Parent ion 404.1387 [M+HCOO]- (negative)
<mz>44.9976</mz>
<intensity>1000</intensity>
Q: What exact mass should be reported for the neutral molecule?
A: 359.1401
Q: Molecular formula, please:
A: C19H22ClN3O2
Q: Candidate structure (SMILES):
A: O=C(CC1CCCC1)NCCn1nc(-c2ccc(Cl)cc2)ccc1=O
Q: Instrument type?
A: Orbitrap ID-X
Q: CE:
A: 60% (normalized)
